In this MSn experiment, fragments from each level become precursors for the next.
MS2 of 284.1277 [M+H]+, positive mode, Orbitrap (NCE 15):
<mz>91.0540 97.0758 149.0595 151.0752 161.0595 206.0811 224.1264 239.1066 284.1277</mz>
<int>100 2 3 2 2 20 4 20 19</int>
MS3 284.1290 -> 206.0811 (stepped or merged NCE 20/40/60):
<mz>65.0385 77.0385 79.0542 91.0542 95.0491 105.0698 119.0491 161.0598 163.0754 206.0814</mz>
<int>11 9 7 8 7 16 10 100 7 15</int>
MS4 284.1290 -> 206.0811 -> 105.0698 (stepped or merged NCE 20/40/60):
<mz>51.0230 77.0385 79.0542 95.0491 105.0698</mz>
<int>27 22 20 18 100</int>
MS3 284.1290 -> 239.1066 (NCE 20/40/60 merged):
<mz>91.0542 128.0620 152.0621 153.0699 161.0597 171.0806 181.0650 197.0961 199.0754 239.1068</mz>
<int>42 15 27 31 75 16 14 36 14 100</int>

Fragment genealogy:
C17H18NO3+ -(C6H6)-> C11H12NO3+ -(C3H3NO3)-> C8H9+
C17H18NO3+ -(CH3NO)-> C16H15O2+
{"formula": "C17H17NO3", "smiles": "CC1Oc2ccccc2OC1C(=O)NCc1ccccc1"}
